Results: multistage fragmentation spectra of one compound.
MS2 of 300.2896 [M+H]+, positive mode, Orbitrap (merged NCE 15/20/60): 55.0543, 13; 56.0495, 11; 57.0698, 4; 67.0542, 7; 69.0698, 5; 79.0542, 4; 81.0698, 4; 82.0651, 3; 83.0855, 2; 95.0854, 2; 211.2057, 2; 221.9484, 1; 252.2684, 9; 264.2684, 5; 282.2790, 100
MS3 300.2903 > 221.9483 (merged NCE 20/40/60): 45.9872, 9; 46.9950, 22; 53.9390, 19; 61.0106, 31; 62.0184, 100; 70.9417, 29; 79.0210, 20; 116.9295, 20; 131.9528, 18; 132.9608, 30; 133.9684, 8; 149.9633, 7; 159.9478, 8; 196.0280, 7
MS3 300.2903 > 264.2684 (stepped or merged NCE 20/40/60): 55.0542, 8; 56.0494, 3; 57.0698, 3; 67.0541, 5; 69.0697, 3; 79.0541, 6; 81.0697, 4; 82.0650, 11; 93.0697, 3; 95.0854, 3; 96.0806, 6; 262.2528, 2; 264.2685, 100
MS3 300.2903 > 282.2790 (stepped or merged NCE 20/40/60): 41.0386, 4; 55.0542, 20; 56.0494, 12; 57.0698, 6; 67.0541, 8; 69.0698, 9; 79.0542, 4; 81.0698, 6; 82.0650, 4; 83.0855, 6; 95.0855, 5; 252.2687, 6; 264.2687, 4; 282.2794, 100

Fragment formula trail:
C18H38NO2+ -(H4O2)-> C18H34N+
C18H38NO2+ -(H2O)-> C18H36NO+
formula	C18H37NO2
name	sphingosine
smiles	CCCCCCCCCCCCCC=CC(O)C(N)CO
